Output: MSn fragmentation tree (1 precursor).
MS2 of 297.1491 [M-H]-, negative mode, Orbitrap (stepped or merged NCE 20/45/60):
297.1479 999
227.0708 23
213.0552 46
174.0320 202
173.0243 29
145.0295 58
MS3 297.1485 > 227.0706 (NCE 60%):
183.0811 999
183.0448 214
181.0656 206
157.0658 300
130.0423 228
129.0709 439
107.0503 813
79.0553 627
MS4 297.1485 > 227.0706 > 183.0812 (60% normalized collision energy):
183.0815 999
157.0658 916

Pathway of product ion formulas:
C19H21O3- -(C5H10)-> C14H11O3- -(CO2)-> C13H11O-
- Chemical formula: C19H22O3
- Structure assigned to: 8-geranylumbelliferone
- Tentative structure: o1c(=O)ccc2ccc(O)c(CC=C(C)CCC=C(C)C)c12
- Primary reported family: Rutaceae
